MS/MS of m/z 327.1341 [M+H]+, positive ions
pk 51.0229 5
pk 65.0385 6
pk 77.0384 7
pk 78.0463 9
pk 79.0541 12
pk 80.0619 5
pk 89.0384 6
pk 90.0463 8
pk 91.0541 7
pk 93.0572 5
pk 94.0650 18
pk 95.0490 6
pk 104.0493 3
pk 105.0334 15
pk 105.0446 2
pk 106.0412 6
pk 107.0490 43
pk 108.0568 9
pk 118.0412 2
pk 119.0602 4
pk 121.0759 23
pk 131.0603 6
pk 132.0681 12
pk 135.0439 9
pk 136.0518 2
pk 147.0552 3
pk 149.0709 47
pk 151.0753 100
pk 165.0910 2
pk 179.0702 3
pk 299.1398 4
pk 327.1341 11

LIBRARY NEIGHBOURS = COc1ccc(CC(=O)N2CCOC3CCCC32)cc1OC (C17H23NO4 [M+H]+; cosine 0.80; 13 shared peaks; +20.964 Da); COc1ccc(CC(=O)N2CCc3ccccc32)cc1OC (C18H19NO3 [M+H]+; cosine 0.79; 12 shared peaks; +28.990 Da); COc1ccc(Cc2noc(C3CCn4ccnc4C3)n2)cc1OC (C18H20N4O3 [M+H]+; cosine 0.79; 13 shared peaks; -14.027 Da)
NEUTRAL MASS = 326.1267
FORMULA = C18H18N2O4
DIAGNOSTIC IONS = 107.0490 = hydroxybenzyl
SMILES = COc1ccc(CC(=O)N2CC(=O)Nc3ccccc32)cc1OC
NAME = 4-(2-(3,4-dimethoxyphenyl)acetyl)-3,4-dihydroquinoxalin-2(1H)-one
INSTRUMENT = Orbitrap ID-X, MSn scans merged into one pseudo-MS2
COLLISION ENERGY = stepped or merged NCE 20/30/40/60
